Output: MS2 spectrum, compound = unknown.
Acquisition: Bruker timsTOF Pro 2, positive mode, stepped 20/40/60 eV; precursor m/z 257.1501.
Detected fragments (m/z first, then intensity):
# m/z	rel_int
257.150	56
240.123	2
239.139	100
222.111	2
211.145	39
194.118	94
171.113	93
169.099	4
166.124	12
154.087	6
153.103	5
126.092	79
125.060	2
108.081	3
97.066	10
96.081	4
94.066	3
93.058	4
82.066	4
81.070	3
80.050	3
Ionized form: [M+H]+
Which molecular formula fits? C12H20N2O4
Can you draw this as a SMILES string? CC(C)(O)C(=O)N1CC2COCCC2(C(N)=O)C1
